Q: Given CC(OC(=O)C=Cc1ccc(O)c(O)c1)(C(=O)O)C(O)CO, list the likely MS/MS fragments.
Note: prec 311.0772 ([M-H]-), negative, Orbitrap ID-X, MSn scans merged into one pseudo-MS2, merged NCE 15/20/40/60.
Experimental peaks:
m/z	norm. int.	ion
149.045	100	C5H9O5-
89.024	60	C3H5O3-
135.045	33	C8H7O2-
71.014	27	C3H3O2-
73.029	22	C3H5O2-
43.019	13	C2H3O-
103.040	12	C4H7O3-
179.035	11	C9H7O4-
